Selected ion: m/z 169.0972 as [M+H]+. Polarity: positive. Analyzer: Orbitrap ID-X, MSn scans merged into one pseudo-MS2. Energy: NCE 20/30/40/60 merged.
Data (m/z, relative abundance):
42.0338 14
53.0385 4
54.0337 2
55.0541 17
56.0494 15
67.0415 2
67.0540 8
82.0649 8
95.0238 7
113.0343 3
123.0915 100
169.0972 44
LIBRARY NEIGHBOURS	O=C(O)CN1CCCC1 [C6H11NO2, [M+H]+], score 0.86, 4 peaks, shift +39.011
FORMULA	C8H12N2O2
FRAGMENTS	123.0915 C7H11N2+
SMILES	OC(=O)Cn1nc(C)c(C)c1C
